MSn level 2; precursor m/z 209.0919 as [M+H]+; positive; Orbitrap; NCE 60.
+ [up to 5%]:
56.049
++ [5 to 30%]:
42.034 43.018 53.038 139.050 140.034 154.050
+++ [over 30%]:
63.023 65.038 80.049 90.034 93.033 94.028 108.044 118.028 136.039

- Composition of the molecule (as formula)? C10H12N2O3
- Structure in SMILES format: Cc1nc(C(=O)N(C)C)ccc1C(=O)O
